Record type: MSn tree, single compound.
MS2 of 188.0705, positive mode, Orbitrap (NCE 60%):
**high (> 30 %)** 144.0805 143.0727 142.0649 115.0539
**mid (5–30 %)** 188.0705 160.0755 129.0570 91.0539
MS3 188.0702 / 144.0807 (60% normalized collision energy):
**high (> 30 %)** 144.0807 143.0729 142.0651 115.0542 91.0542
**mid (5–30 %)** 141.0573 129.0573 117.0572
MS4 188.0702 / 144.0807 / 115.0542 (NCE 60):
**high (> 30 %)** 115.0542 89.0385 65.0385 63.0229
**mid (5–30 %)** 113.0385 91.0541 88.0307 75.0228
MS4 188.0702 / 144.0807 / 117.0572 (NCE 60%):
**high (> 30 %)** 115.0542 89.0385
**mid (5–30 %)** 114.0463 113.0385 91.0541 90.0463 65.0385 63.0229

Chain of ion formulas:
C11H10NO2+, minus CO2 gives C10H10N+, minus CH3N gives C9H7+
C11H10NO2+, minus CO2 gives C10H10N+, minus C2H3 gives C8H7N+
adduct: [M+H]+
formula: C11H9NO2
smiles: C(=O)(O)c1ccc(C)c2ncccc12
